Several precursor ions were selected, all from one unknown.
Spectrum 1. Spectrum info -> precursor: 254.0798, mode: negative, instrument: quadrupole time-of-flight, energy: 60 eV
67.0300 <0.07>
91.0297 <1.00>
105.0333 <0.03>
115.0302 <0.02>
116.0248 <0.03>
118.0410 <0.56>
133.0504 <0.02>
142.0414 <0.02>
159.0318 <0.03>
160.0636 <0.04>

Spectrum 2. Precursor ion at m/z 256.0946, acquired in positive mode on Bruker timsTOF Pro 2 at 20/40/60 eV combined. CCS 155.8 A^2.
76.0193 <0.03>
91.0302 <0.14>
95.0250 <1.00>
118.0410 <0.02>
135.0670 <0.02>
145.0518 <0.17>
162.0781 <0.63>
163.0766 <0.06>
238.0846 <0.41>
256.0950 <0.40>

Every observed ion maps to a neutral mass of 255.0871 from 254.0798 as [M-H]-; 255.0873 from 256.0946 as [M+H]+.
FORMULA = C11H9N7O
FRAGMENTS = from the [M+H]+ precursor, 238.0846 C11H8N7+; 162.0781 C7H8N5+; 145.0518 C7H5N4+; 95.0250 C4H3N2O+; 91.0302 C5H3N2+
SMILES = c1(NC(=O)c2cc[nH]n2)ccc(-n2cncn2)cn1
